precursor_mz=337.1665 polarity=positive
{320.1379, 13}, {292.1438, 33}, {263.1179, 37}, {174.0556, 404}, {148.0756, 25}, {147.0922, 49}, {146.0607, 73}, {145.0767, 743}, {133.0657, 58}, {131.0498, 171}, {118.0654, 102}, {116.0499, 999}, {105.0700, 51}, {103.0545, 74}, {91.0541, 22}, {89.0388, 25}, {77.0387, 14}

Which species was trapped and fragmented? [M+H]+
Formula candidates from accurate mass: C12H25F4N2O2P (+0.7 ppm), C19H20N4O2 (+1.8 ppm), C8H23ClF2N8O2 (-2.5 ppm), C12H25FN6S2 (+7.8 ppm), C15H16N10 (+9.8 ppm); 44 CHNOPSFCl formulas within 10 ppm
What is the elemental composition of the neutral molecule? C19H20N4O2
Annotated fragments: 174.0556 C10H8NO2+, 146.0607 C9H8NO+, 145.0767 C9H9N2+, 133.0657 C9H9O+, 131.0498 C9H7O+, 118.0654 C8H8N+, 116.0499 C8H6N+, 103.0545 C8H7+
m/z 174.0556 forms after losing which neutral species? C9H13N3
SMILES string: CN(Cc1cccc(C#N)c1)C(=O)NCCc1cccc(C(N)=O)c1
Record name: 3-[2-({[(3-cyanophenyl)methyl](methyl)carbamoyl}amino)ethyl]benzamide
MS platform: Bruker timsTOF Pro 2
Collision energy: 40 eV
CCS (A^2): 172.1
